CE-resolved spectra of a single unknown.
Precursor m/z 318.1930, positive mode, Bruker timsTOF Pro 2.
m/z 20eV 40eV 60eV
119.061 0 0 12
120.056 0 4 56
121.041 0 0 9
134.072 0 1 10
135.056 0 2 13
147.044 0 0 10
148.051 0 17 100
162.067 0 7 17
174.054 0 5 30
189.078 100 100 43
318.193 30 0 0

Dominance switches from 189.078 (C9H9N4O+) to 148.051 (C7H6N3O+) across the collision energy range.
What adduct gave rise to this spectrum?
[M+H]+
Based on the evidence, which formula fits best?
C16H23N5O2
Suggested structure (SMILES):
CC(C)C1CN(C(=O)c2cn(C)nc2-c2cnn(C)c2)CCO1
Any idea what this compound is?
1,1'-dimethyl-4-[2-(propan-2-yl)morpholine-4-carbonyl]-1H,1'H-3,4'-bipyrazole
